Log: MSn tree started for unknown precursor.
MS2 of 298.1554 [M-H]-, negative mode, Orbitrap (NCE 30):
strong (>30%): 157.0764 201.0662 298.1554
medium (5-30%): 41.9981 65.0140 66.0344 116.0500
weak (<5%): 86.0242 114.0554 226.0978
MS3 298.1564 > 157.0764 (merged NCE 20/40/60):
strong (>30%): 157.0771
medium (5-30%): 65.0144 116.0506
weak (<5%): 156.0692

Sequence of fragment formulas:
C17H20N3O2- -(C7H11NO2)-> C10H9N2-
Q: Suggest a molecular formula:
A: C17H21N3O2
Q: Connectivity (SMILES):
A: N1(C(=O)c2cc(Cc3ccccc3)[nH]n2)CCOC(CC)C1
